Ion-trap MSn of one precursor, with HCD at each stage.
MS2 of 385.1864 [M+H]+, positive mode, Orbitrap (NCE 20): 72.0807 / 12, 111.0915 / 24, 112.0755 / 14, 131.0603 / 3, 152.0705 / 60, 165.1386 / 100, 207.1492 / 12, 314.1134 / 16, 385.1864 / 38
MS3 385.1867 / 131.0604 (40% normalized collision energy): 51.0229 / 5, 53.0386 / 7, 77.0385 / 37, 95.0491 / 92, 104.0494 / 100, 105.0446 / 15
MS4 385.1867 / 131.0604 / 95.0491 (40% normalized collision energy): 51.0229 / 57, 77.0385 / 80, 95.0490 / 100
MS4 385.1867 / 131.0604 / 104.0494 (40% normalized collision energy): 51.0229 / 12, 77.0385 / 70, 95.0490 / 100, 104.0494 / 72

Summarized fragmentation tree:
C20H25N4O4+, minus C12H18N2O4 gives C8H7N2+, minus CHN gives C7H6N+
Formula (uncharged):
C20H24N4O4
Annotation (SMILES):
O=C(NCC1CC1)C1CCCN(C(=O)Cn2nc(-c3ccccc3)oc2=O)C1
